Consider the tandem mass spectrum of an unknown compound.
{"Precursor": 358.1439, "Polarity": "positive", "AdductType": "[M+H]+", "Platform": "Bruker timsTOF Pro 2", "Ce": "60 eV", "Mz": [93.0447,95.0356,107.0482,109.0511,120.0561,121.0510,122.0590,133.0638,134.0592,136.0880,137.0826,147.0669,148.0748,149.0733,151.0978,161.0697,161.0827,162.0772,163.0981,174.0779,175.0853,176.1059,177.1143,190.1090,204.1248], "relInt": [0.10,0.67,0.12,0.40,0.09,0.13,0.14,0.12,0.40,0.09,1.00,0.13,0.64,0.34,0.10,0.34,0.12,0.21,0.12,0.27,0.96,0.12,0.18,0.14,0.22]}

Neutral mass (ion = [M+H]+): 358.1439 - 1.0073 = 357.1366 Da.
We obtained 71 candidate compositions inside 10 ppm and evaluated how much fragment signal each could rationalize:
C13H17F2N7O3 +1.5 ppm, 100%
C16H19N7OS -1.6 ppm, 100%
C18H20ClN5O +2.8 ppm, 100%
Candidates C18H20ClN5O and C13H17F2N7O3 share identical fragment coverage; final call C18H20ClN5O (+2.8 ppm, RDBE 11).
Going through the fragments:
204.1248 C10H14N5+, loss of C8H7ClO
190.1090 C9H12N5+, loss of C9H9ClO
174.0779 C8H8N5+, loss of C10H13ClO
162.0772 C7H8N5+, loss of C11H13ClO
148.0748 C9H10NO+, loss of C9H11ClN4
134.0592 C8H8NO+, loss of C10H13ClN4
121.0510 C5H5N4+, loss of C13H16ClNO
These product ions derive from CCCc1cc(N2CCOC(c3cccc(Cl)c3)C2)n2ncnc2n1, molecular formula C18H20ClN5O.
